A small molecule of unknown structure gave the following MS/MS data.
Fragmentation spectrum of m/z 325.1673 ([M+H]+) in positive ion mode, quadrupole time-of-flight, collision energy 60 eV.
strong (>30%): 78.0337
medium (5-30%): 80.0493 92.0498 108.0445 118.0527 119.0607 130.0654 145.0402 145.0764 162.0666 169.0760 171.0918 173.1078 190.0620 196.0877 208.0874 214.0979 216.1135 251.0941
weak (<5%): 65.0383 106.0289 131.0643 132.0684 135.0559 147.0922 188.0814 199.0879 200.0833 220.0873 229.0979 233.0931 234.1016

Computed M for [M+H]+: 325.1673 - 1.0073 = 324.1600
Candidates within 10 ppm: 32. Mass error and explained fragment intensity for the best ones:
C15H21FN4O3 +0.8 ppm, 84%
C16H25N2O3P -0.8 ppm, 86%
C18H20N4O2 +4.3 ppm, 98%
C13H21ClN8 +7.0 ppm, 90%
C11H17FN10O +9.1 ppm, 96%
Evidence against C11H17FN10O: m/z 190.0620 is matched only by C9H8N3O2+ from C18H20N4O2.
Fragment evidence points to C18H20N4O2; deviation +4.3 ppm, 11 rings plus double bonds.
Diagnostic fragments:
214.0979 C12H12N3O+, loss of C6H9NO
173.1078 C11H13N2+, loss of C7H8N2O2
162.0666 C8H8N3O+, loss of C10H13NO
119.0607 C7H7N2+, loss of C11H14N2O2
92.0498 C6H6N+, loss of C12H15N3O2
80.0493 C5H6N+, loss of C13H15N3O2
78.0337 C5H4N+, loss of C13H17N3O2
Structural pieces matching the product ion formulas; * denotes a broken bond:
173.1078 *Nc1cc(*)ccc1N1CCCCC1
80.0493 *c1ccccn1
78.0337 *c1ccccn1
This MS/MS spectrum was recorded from NC(=O)c1ccc(N2CCCCC2)c(NC(=O)c2ccccn2)c1, which has the formula C18H20N4O2.
Remember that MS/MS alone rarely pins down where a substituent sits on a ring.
